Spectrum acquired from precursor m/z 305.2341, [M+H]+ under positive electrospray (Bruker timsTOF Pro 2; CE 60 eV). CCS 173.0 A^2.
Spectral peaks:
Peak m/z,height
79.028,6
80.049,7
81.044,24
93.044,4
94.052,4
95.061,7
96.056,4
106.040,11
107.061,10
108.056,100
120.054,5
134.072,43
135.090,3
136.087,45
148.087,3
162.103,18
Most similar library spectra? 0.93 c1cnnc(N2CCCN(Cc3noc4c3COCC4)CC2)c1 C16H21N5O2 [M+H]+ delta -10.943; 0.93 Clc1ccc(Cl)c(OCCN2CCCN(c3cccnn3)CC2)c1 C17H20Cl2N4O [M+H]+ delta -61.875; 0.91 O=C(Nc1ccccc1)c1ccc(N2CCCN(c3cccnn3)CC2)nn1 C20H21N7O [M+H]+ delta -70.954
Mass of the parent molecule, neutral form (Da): 304.2263
Neutral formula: C17H28N4O
Fragment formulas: 136.087 C7H10N3+; 134.072 C7H8N3+; 108.056 C5H6N3+
Molecular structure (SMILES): OC(CN1CCCN(c2cccnn2)CC1)C1CCCCC1
